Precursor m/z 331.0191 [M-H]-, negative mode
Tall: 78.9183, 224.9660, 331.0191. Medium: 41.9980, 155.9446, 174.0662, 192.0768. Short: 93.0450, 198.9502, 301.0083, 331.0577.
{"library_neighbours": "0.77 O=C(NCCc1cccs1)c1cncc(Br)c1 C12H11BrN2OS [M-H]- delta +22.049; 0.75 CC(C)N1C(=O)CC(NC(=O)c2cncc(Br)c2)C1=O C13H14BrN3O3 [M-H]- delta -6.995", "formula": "C14H13BrN4O", "precursor_ion": "C14H12BrN4O-", "fragments": "224.9660 C8H6BrN2O-; 174.0662 C9H8N3O-; 155.9446 C5H3BrN-; 78.9183 Br-; 41.9980 CNO-", "smiles": "O=C(NC1CN(c2ccccn2)C1)c1cncc(Br)c1", "instrument": "Orbitrap ID-X", "collision_energy": "NCE 20"}
